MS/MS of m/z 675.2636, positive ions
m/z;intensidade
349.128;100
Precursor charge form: [2M+Na]+. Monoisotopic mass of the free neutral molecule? 326.1379. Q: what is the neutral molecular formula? C17H18N4O3. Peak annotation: 349.128 C17H18N4NaO3+. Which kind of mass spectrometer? Bruker timsTOF Pro 2. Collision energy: stepped 20/40/60 eV. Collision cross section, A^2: 243.3.
